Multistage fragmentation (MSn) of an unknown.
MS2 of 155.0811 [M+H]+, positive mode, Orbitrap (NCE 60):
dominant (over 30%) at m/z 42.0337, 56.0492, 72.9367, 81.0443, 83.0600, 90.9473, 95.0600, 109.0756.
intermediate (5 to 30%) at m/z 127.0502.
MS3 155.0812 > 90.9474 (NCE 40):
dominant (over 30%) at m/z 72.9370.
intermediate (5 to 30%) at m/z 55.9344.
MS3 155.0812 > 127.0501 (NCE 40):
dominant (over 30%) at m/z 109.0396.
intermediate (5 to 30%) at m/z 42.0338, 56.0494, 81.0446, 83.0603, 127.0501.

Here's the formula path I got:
C7H11N2O2+ -(C2H4)-> C5H7N2O2+
FORMULA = C7H10N2O2
SMILES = CC(C)n1ccnc1C(=O)O
NAME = 1-isopropyl-1H-imidazole-2-carboxylic acid
